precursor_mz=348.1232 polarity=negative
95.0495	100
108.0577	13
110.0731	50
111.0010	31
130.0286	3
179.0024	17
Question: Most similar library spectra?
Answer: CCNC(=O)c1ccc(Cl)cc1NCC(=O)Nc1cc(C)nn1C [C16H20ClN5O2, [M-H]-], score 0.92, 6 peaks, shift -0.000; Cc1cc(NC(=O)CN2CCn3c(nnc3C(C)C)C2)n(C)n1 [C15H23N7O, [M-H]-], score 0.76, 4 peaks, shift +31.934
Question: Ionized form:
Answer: [M-H]-
Question: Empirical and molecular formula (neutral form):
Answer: C16H20ClN5O2
Question: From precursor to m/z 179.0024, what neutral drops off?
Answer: C8H15N3O
Question: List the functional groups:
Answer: amide; aniline nitrogen; benzene ring; pyrazole; aryl chloride
Question: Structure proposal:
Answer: C(Nc1ccc(Cl)cc1C(=O)NCC)C(=O)Nc1cc(C)nn1C
Question: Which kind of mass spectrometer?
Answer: Bruker timsTOF Pro 2
Question: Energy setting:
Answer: 60 eV
Question: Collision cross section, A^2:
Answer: 186.0
